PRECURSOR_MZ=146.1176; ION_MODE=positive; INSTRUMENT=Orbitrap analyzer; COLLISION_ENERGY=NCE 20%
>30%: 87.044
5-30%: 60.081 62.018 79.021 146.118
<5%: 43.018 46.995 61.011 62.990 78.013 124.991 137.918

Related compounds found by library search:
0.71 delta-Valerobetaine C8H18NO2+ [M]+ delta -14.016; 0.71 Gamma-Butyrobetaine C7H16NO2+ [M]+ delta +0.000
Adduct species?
[M]+
Empirical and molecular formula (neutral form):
C7H16NO2+
